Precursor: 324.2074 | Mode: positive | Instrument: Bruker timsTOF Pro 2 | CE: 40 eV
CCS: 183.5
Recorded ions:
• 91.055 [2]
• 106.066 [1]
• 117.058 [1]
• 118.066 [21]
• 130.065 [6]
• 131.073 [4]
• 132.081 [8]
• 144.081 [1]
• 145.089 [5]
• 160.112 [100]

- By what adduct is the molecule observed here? [M+H]+
- Calc. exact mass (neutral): 323.1998
- Can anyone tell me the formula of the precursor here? C20H26N3O+
- Which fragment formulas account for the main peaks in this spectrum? 160.112 C11H14N+; 145.089 C10H11N+; 132.081 C9H10N+; 131.073 C9H9N+; 130.065 C9H8N+; 118.066 C8H8N+
- Which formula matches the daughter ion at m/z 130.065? C9H8N+
- Product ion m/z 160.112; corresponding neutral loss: C9H12N2O
- Molecular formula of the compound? C20H25N3O
- What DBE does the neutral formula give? 10
- What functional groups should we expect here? amide, aniline nitrogen, benzene ring, pyridine
- Known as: 3-(2-methyl-1,2,3,4-tetrahydroquinolin-1-yl)-N-[(5-methylpyridin-3-yl)methyl]propanamide
- Putative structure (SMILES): Cc1cncc(CNC(=O)CCN2c3ccccc3CCC2C)c1
